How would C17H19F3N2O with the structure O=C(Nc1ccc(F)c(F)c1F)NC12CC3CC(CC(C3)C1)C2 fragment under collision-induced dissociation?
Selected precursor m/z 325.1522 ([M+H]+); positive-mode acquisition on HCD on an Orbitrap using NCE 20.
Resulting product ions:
135.1165	486	C10H15+
148.0367	53	C6H5F3N+
191.0426	67	C7H6F3N2O+
325.1524	999	C17H20F3N2O+
